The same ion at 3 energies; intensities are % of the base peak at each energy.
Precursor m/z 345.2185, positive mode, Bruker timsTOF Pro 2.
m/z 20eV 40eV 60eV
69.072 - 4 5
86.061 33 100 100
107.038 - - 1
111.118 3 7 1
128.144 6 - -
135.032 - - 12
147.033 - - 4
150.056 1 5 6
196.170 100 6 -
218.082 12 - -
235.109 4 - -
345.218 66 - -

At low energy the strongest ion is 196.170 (C12H22NO+), but at high energy 86.061 (C4H8NO+) outgrows it.
Adduct: [M+H]+
Fragments: 218.082 C12H12NO3+, 196.170 C12H22NO+, 135.032 C7H5NO2+, 86.061 C4H8NO+
Formula: C20H28N2O3
Smiles: CC1CCCC(NC(=O)CCCOc2ccc(C#N)cc2OC)C1C
Name: 4-(4-cyano-2-methoxyphenoxy)-N-(2,3-dimethylcyclohexyl)butanamide
